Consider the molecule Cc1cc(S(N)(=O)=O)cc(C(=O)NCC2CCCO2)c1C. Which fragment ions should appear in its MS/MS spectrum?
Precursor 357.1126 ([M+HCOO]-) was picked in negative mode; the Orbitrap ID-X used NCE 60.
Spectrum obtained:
strong (>30%): 79.981 [H2NO2S-]
medium (5-30%): 61.970 [NOS-] 184.043 [C8H10NO2S-]
weak (<5%): 44.998 63.962 [O2S-]
